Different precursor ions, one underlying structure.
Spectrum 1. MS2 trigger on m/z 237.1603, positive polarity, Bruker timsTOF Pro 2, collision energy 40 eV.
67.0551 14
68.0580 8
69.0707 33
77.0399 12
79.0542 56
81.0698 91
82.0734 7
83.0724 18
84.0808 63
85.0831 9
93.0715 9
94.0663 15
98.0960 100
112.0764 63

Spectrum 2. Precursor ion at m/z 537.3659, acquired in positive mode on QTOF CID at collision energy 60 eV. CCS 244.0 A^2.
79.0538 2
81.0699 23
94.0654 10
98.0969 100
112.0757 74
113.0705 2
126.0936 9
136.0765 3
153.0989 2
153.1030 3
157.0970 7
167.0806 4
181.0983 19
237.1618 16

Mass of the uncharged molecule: 268.1792 from 237.1603 as [M+H-CH3OH]+, 268.1793 from 537.3659 as [2M+H]+.
Formula: C14H24N2O3
Fragments: from the [2M+H]+ precursor, 181.0983 C9H13N2O2+; 112.0757 C6H10NO+; 98.0969 C6H12N+; 94.0654 C6H8N+; 81.0699 C6H9+
Smiles: COC(C1CC1)C(C)NC(=O)C1CCCCC(=O)N1
Name: N-(1-cyclopropyl-1-methoxypropan-2-yl)-7-oxoazepane-2-carboxamide
